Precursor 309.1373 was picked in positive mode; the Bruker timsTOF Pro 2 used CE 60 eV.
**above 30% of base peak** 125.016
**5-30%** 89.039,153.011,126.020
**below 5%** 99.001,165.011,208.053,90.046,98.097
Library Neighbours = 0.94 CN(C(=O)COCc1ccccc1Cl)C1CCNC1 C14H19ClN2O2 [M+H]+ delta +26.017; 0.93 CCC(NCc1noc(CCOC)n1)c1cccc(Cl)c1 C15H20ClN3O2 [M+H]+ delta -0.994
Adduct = [M+H]+
Neutral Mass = 308.1292
Candidate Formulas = C14H20N4O2S (-2.2 ppm), C16H21ClN2O2 (+2.8 ppm), C12H25N2O3PS (-7.6 ppm), C17H16N4O2 (+8.8 ppm), C11H19ClF2N6 (-8.9 ppm); 35 CHNOPSFCl formulas within 10 ppm
Formula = C16H21ClN2O2
Fragments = 153.011 C8H6ClO+; 125.016 C7H6Cl+; 89.039 C7H5+
Smiles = Clc1ccc2c(c1)CC(C(=O)N1CCCC(CNC)C1)O2
